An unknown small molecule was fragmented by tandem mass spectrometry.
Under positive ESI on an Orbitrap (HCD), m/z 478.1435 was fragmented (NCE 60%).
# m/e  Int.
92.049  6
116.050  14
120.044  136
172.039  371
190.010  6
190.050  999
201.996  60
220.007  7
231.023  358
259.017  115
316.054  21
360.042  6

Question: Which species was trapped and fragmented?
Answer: [M+H]+
Question: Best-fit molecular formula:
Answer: C25H23N3O5S
Question: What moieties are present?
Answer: ester; amide; methoxy; thioether; benzene ring; furan; pyrimidine
Question: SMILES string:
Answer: COC(=O)c1ccccc1NC(=O)CSc1nc2c(oc3ccccc32)c(=O)n1C1CCCC1
